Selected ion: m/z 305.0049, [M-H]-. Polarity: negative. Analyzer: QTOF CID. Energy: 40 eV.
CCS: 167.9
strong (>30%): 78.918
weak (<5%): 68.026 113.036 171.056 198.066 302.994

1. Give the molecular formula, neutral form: C12H11BrN4O
2. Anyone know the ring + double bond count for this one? 9
3. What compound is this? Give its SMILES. O=C(NC1(c2cccc(Br)c2)CC1)c1c[nH]nn1
